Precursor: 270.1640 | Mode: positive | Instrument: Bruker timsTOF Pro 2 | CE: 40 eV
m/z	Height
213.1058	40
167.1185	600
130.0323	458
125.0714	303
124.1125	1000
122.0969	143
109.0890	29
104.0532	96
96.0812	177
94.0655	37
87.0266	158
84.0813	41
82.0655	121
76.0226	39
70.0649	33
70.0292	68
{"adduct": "[M+H]+", "formula": "C13H23N3OS", "smiles": "C=CCN1CCC(NC(=O)N2CCSCC2)CC1"}
